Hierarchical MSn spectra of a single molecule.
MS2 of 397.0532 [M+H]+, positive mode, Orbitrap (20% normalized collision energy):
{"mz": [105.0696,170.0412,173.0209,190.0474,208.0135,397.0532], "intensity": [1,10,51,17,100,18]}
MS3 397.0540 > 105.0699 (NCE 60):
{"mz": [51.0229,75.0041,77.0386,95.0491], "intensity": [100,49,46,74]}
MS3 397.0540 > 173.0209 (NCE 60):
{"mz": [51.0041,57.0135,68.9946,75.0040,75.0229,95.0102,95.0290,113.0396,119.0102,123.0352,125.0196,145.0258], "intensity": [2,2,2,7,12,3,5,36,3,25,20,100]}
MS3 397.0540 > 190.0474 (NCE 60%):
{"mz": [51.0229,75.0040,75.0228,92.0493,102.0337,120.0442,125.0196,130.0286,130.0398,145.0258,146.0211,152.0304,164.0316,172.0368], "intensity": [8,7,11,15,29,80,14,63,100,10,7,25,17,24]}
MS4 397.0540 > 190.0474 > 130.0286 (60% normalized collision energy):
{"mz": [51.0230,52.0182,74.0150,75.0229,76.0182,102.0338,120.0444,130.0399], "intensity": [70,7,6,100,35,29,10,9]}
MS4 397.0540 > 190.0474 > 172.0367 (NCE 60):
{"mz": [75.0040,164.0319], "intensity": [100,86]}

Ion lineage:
C16H12ClF6N2O+ -(C8H8ClF3N2)-> C8H4F3O+
C16H12ClF6N2O+ -(C8H5ClF3N)-> C8H7F3NO+ -(F3H3)-> C8H4NO+
C16H12ClF6N2O+ -(C8H5ClF3N)-> C8H7F3NO+ -(H2O)-> C8H5F3N+
Question: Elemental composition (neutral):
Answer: C16H11ClF6N2O
Question: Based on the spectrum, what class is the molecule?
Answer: Benzene and substituted derivatives / Trifluoromethylbenzenes
Question: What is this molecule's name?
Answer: Fluopyram
Question: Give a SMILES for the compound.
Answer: O=C(NCCc1ncc(C(F)(F)F)cc1Cl)c1ccccc1C(F)(F)F
